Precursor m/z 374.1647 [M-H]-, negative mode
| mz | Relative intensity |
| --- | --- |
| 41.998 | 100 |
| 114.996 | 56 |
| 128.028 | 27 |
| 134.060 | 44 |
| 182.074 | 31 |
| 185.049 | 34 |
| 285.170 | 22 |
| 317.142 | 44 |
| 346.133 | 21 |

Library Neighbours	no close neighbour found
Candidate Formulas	C15H23F2N5O4 (+0.4 ppm), C17H29NO6S (+1.1 ppm), C11H28ClFN7O2P (+1.4 ppm), C18H25N5O2S (-2.5 ppm), C10H27ClFN9OS (-3.2 ppm); 34 CHNOPSFCl formulas within 5 ppm
Formula	C18H25N5O2S
Rdbe	9
Smiles	c1c(C)cccc1C(=O)NC(c1nnc(SCC(N)=O)n1CC)C(C)C
Instrument	Orbitrap ID-X
Collision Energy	30% (normalized)
